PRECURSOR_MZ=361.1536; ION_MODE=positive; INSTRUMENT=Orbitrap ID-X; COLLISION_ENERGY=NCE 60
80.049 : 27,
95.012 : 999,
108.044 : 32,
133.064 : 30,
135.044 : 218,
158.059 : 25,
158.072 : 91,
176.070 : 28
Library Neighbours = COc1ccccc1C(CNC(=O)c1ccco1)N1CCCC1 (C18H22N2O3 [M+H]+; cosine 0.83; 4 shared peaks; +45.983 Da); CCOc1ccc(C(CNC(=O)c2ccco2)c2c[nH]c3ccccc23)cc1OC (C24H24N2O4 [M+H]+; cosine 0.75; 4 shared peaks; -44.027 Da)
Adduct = [M+H]+
Neutral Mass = 360.1474
Formula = C22H20N2O3
Rdbe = 14
Smiles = COc1ccc(C(CNC(=O)c2ccco2)c2c[nH]c3ccccc23)cc1
Name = N-[2-(1H-indol-3-yl)-2-(4-methoxyphenyl)ethyl]furan-2-carboxamide
